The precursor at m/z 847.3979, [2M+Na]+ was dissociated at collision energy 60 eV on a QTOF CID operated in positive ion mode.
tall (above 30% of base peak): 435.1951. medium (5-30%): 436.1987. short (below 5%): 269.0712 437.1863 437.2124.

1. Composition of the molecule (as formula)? C21H28N6OS
2. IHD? 11
